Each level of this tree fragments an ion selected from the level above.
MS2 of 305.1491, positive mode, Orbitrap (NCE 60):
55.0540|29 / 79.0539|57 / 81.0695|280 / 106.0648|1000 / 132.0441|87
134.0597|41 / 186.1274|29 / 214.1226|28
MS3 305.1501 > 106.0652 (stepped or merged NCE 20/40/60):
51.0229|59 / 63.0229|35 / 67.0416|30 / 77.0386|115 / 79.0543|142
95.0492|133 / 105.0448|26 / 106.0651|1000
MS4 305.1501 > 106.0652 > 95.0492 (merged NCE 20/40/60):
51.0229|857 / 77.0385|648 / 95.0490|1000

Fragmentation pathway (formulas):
C16H21N2O4+ -(C9H13NO4)-> C7H8N+
{"adduct": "[M+H]+", "formula": "C16H20N2O4", "smiles": "NC(=O)Cc1ccc(NC(=O)C2CCCC(C(=O)O)C2)cc1"}
